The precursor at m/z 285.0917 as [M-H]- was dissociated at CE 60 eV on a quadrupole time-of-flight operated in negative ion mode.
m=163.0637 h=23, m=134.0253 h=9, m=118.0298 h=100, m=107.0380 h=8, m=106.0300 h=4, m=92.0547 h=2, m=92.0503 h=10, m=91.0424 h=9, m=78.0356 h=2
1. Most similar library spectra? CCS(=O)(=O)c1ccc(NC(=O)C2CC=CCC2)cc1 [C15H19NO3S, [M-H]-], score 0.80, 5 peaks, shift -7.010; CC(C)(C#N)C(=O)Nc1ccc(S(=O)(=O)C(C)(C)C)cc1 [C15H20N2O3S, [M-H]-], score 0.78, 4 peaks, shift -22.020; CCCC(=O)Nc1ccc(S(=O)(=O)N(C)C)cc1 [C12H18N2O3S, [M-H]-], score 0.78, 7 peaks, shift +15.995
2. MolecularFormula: C12H18N2O4S
3. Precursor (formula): C12H17N2O4S-
4. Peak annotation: 163.0637 C9H9NO2-, 118.0298 C7H4NO-, 92.0503 C6H6N-, 91.0424 C6H5N-
5. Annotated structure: C(=O)(COC)Nc1ccc(S(=O)(=O)NC(C)C)cc1
